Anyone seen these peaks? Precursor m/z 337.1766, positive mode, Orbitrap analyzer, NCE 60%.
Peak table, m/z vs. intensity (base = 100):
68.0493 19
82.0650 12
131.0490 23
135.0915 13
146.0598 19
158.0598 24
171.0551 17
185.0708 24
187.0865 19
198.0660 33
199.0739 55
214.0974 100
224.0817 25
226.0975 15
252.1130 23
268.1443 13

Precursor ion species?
[M+H]+
Which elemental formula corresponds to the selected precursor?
C18H21N6O+
m/z 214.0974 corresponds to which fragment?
C12H12N3O+
Single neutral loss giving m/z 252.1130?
C3H7N3
Formula:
C18H20N6O
Anyone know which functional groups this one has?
methoxy; aniline nitrogen; benzene ring; piperidine
What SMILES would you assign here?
c1ccc(-c2ccc(N3CCC(n4ccnn4)CC3)nn2)c(OC)c1
What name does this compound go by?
3-(2-methoxyphenyl)-6-[4-(1H-1,2,3-triazol-1-yl)piperidin-1-yl]pyridazine
